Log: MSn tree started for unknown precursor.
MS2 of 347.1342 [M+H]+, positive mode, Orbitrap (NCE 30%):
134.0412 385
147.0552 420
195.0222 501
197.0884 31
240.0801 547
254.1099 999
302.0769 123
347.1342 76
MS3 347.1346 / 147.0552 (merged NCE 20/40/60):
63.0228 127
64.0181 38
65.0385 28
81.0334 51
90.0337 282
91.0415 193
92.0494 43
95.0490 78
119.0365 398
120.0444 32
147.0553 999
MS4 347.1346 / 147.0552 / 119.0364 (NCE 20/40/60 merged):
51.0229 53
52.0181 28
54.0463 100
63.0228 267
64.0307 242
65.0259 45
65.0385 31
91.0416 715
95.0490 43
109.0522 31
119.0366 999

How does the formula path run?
C14H21F2N4O2S+, minus C6H14F2N2OS gives C8H7N2O+, minus CH2N gives C7H5NO+
- what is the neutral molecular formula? C14H20F2N4O2S
- Candidate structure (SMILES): CN=S(=O)(c1ccc(NC(=O)N2CCC(F)(F)C2)cc1)N(C)C
